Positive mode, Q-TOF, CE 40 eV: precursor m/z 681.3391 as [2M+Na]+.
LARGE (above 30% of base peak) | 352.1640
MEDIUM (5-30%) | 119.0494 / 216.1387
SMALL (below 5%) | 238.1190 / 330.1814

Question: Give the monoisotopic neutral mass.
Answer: 329.1739
Question: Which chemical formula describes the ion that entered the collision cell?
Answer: C36H46N6NaO6+
Question: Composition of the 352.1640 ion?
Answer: C18H23N3NaO3+
Question: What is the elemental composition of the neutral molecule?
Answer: C18H23N3O3
Question: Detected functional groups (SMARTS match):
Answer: amide, methoxy, benzene ring
Question: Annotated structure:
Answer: COCc1nc(C2CCCCCN2C(=O)c2cccc(C)c2)no1
